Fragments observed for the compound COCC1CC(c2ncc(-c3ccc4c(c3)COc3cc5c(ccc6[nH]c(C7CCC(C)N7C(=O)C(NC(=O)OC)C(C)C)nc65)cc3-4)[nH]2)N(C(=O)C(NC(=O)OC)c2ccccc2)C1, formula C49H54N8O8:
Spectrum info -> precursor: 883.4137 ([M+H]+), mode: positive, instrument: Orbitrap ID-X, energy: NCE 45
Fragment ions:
Strong, 30-100%: 114.0910 [C6H12NO+]	164.0704 [C9H10NO2+]	82.0647 [C5H8N+]	405.1713	121.0644	84.0805 [C5H10N+]
Medium, 5-30%: 130.0857 [C6H12NO2+]	469.2019	339.1236	643.3046
